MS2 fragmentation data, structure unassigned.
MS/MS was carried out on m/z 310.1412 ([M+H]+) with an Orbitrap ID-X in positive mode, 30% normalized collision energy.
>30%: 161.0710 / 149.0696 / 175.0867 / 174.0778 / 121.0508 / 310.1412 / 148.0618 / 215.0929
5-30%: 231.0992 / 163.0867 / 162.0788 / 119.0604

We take [M+H]+, so the intact neutral weighs 310.1412 - 1.0073 = 309.1339 Da.
Of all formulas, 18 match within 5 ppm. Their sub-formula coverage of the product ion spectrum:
C15H15N7O +0.4 ppm, 100%
C12H16FN7O2 -3.3 ppm, 100%
C10H15F4N7 +4.6 ppm, 29%
C14H19N3O5 +4.7 ppm, 42%
C13H20N5O2P -5.0 ppm, 95%
Rather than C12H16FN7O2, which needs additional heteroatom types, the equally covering C15H15N7O is selected (+0.4 ppm, RDBE 12).
Annotated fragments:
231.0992 C10H11N6O+, loss of C5H5N
175.0867 C10H11N2O+, loss of C5H5N5
174.0778 C8H8N5+, loss of C7H8N2O
163.0867 C9H11N2O+, loss of C6H5N5
162.0788 C9H10N2O+, loss of C6H6N5
161.0710 C9H9N2O+, loss of C6H7N5
149.0696 C6H7N5+, loss of C9H9N2O
148.0618 C6H6N5+, loss of C9H10N2O
121.0508 C5H5N4+, loss of C10H11N3O
The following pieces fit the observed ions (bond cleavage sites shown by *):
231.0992 *C(=O)N(C)C1CN(c2ccc3nncn3n2)C1
175.0867 *CC(C*)N(C)C(=O)c1ccccn1
174.0778 *C1CN(c2ccc3nncn3n2)C1
121.0508 *c1ccc2nncn2n1
Correct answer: CN(C(=O)c1ccccn1)C1CN(c2ccc3nncn3n2)C1 with formula C15H15N7O
